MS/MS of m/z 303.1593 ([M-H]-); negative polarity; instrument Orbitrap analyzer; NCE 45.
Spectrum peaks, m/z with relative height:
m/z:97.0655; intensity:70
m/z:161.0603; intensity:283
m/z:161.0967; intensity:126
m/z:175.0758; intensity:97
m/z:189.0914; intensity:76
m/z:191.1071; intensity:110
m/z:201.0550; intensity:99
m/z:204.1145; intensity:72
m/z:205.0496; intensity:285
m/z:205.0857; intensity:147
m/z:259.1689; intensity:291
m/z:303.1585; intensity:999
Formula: C18H24O4
Name: (R)-7-butyl-6,8-dihydroxy-3-[(3E)-pent-3-en-1-yl]-3,4-dihydroisochromen-1-one
Smiles: CC=CCCC1Cc2cc(O)c(CCCC)c(O)c2C(=O)O1
Reported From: Crassocephalum crepidioides
